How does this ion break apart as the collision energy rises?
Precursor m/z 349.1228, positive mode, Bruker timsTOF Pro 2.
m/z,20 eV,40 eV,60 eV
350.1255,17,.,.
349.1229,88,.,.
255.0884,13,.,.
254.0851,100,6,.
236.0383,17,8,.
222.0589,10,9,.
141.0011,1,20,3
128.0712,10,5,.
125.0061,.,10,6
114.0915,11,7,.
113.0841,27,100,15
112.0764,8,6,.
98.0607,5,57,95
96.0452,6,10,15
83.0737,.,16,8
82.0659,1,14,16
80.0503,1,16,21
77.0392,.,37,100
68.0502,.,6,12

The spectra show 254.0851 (C12H16NO3S+) as the strongest signal at low energy, with 77.0392 (C6H5+) taking its place at high energy.
- Note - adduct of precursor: [M+H]+
- Assigned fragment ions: 254.0851 C12H16NO3S+, 236.0383 C11H10NO3S+, 222.0589 C11H12NO2S+, 141.0011 C6H5O2S+, 125.0061 C6H5OS+, 114.0915 C6H12NO+, 113.0841 C6H11NO+, 98.0607 C5H8NO+
- Predicted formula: C17H20N2O4S
- What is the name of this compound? 3-{[(2S,4R)-1-(benzenesulfonyl)-4-methoxypyrrolidin-2-yl]methoxy}pyridine
- Report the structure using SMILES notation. COC1CC(COc2cccnc2)N(S(=O)(=O)c2ccccc2)C1
